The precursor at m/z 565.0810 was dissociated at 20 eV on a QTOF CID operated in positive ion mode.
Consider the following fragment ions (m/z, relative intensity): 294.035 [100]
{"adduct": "[2M+Na]+", "formula": "C12H8F3NO3", "precursor_ion": "C24H16F6N2NaO6+"}
